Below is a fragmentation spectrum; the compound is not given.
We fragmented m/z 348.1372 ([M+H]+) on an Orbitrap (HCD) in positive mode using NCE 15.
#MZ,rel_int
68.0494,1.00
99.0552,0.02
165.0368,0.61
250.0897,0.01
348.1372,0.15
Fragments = 165.0368 C9H9OS+; 68.0494 C4H6N+
Formula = C17H21N3O3S
Rdbe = 9
Groups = amide; alcohol; pyrrolidine; thiophene
Smiles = CCc1nnc(C2CC(O)CN2C(=O)c2csc3c2CCCC3)o1
